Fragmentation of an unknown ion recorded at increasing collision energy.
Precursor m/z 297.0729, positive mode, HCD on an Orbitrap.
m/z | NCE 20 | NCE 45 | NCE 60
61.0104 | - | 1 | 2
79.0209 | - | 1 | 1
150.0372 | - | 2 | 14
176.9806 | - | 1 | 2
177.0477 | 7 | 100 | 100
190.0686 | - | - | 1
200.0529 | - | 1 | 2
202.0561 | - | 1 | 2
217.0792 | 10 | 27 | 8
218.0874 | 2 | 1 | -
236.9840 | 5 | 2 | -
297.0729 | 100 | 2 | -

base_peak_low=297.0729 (C13H17N2O2S2+); base_peak_high=177.0477 (C9H9N2S+)
The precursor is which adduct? [M+H]+
Interpreted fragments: 217.0792 C12H13N2S+, 177.0477 C9H9N2S+, 150.0372 C8H8NS+
Neutral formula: C13H16N2O2S2
Structure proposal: Cc1cccc2nc(N3CCC(S(C)(=O)=O)C3)sc12
